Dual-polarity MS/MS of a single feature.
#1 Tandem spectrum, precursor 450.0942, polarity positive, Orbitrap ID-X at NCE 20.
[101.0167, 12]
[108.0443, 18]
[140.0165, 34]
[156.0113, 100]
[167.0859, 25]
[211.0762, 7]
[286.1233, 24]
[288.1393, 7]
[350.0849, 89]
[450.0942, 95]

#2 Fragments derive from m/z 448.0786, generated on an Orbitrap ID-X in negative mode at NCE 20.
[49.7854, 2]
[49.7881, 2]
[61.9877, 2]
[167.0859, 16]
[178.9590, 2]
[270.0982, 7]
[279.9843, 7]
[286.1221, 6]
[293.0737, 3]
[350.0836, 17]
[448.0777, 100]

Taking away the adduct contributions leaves 449.0869 from 450.0942 as [M+H]+; 449.0859 from 448.0786 as [M-H]-.
What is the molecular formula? C23H19N3O3S2
Major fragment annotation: from the [M+H]+ precursor, 350.0849 C20H16NO3S+; 286.1233 C20H16NO+; 167.0859 C13H11+; 156.0113 C6H6NO2S+; 140.0165 C6H6NOS+
Please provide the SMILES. O=C(Nc1ccc(S(=O)(=O)Nc2nccs2)cc1)C(c1ccccc1)c1ccccc1
